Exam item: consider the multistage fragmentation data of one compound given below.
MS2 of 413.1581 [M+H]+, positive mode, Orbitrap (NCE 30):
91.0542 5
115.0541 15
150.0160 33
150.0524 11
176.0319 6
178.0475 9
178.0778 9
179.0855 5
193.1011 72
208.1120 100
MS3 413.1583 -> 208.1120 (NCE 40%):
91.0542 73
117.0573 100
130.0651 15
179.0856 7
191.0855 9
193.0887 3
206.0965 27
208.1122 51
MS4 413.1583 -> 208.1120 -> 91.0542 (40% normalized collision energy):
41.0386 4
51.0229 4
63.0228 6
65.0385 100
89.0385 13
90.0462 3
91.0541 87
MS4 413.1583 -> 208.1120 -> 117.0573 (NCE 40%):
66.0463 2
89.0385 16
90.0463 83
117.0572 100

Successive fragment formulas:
C22H20F3N4O+ -(C7H6F3N3O)-> C15H14N+ -(C8H7N)-> C7H7+
C22H20F3N4O+ -(C7H6F3N3O)-> C15H14N+ -(C7H7)-> C8H7N+
Best-fit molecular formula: C22H19F3N4O. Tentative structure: O=C(c1nnn(C2CC2)c1C(F)(F)F)N1Cc2ccccc2C(c2ccccc2)C1.
